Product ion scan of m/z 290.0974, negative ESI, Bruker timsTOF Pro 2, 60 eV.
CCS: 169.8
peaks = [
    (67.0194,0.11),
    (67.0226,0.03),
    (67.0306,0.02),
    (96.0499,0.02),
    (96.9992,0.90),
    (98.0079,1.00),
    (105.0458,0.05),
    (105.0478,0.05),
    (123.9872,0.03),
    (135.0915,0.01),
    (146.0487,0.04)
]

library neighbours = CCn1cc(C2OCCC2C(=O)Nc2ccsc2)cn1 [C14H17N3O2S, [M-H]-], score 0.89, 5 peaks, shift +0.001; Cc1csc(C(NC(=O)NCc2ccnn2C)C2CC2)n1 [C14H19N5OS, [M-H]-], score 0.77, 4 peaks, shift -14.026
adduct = [M-H]-
formula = C14H17N3O2S
groups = amide, thiophene, pyrazole
smiles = Cc1c(C2OCCC2C(=O)Nc2ccsc2)cnn1C
